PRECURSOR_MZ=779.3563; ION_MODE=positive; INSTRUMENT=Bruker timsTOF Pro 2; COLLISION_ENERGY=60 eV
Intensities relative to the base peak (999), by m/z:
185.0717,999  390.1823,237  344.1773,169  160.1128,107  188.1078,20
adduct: [2M+H]+
formula: C23H23N3O3
smiles: Cc1ccccc1-n1cc(C(=O)N2CCC(C(=O)O)(c3ccccc3)CC2)cn1
name: 1-[1-(2-methylphenyl)-1H-pyrazole-4-carbonyl]-4-phenylpiperidine-4-carboxylic acid
